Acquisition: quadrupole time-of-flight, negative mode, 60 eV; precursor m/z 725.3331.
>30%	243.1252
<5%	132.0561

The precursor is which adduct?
[2M-H]-
Which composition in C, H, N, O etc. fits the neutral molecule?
C20H21N5O2
Peak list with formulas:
243.1252 C13H15N4O-
In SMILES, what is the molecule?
O=C(Nc1ccc2[nH]ncc2c1)C1CCCN(C(=O)Nc2ccccc2)C1
Compound:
N3-(1H-indazol-5-yl)-N1-phenylpiperidine-1,3-dicarboxamide
